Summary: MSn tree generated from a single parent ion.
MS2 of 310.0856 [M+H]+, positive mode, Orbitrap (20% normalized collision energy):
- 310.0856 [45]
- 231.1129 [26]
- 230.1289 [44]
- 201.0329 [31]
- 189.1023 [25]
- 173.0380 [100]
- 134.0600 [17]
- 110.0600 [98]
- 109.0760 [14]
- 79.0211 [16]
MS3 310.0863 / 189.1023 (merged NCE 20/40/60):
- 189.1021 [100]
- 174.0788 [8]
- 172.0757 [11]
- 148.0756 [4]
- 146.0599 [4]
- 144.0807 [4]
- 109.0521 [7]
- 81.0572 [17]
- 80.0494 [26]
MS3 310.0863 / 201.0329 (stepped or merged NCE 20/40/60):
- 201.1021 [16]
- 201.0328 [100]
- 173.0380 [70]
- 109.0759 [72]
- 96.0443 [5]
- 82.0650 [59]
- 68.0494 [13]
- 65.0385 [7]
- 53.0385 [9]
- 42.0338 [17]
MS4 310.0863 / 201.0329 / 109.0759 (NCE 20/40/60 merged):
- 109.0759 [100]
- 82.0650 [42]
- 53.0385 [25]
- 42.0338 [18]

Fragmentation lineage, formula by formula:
C13H16N3O4S+, minus C2H3NO3S gives C11H13N2O+
C13H16N3O4S+, minus C6H7NO gives C7H9N2O3S+, minus CO3S gives C6H9N2+
FORMULA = C13H15N3O4S
SMILES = CC1=NS(=O)(=O)NC(C)=C1CC(=O)Nc1cccc(O)c1
